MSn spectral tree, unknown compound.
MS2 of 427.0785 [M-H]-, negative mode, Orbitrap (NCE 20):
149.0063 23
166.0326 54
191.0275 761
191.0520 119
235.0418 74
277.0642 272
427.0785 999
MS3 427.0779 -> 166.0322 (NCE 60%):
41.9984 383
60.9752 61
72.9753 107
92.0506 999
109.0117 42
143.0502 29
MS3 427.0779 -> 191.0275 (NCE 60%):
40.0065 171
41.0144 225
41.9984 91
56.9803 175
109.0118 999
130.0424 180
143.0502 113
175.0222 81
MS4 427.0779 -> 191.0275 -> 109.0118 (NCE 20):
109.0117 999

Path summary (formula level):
C21H19N2O4S2- -(C13H11NO3S)-> C8H8NOS-
FORMULA: C21H20N2O4S2
SMILES: COc1ccc(-c2nc(NC(=O)CSc3ccccc3)sc2CCC(=O)O)cc1
